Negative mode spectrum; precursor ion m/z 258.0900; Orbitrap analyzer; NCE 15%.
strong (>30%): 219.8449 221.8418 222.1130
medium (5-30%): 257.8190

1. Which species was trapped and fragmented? [M+Cl]-
2. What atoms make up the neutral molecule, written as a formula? C12H17NO3
